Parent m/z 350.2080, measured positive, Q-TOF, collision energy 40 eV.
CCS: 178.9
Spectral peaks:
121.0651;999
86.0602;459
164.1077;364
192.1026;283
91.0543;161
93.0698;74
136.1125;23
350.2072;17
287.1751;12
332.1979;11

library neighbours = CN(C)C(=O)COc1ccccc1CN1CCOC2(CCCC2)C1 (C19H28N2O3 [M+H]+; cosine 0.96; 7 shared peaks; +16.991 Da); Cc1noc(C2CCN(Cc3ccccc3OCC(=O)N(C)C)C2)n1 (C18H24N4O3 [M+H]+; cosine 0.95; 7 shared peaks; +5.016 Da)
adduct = [M+H]+
candidate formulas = C18H27N3O4 (+1.6 ppm), C19H23N7 (-2.2 ppm), C12H28N7O3P (+4.6 ppm), C13H25F2N7O2 (-8.8 ppm), C14H23N9O2 (+9.3 ppm); 29 CHNOPSFCl formulas within 10 ppm
formula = C18H27N3O4
fragments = 164.1077 C10H14NO+; 121.0651 C8H9O+; 86.0602 C4H8NO+
smiles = CN(C)C(=O)COc1ccccc1CN1CCCC(O)(CC(N)=O)C1
